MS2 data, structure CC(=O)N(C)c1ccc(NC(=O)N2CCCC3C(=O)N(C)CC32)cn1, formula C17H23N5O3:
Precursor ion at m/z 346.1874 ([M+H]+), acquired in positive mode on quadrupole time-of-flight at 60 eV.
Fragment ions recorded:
80.038/4 107.048/3 109.040/3 119.025/2 135.043/53 148.051/6 150.067/100
